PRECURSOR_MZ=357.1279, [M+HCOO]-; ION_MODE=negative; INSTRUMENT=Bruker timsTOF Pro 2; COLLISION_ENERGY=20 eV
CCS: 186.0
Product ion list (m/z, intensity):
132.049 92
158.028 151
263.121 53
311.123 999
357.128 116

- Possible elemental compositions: C13H23F2O4P (-1.6 ppm), C15H21FN2O2S (-3.5 ppm), C20H21ClO (+5.1 ppm), C8H21FN8S2 (-5.7 ppm), C10H18F6N2O2 (+7.8 ppm); 41 CHNOPSFCl formulas within 10 ppm
- Provide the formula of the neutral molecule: C15H21FN2O2S
- Precursor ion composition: C16H22FN2O4S-
- Which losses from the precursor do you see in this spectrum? CH2O2 (formic acid from the adduct) to 311.123
- So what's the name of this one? 1-[3-(3-fluorophenyl)propyl]-3-[(3-hydroxythiolan-3-yl)methyl]urea
- Propose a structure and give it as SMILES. O=C(NCCCc1cccc(F)c1)NCC1(O)CCSC1
